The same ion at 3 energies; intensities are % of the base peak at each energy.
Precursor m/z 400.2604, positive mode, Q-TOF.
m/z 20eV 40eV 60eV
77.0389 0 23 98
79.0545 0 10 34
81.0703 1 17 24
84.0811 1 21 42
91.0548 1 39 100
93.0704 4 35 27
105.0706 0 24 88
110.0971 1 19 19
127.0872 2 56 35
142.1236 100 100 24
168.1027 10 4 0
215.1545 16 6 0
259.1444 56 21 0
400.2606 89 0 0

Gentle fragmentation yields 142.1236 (C8H16NO+) as the main ion, while stronger fragmentation makes 91.0548 (C7H7+) the main ion.
{"adduct": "[M+H]+", "fragments": "259.1444 C15H19N2O2+; 215.1545 C14H19N2+; 142.1236 C8H16NO+; 127.0872 C6H11N2O+; 110.0971 C7H12N+; 105.0706 C8H9+; 93.0704 C7H9+; 91.0548 C7H7+", "formula": "C23H33N3O3", "smiles": "COCC1(C2CC2)CN(C(=O)NC2CCN(C(=O)CCc3ccccc3)CC2)C1"}
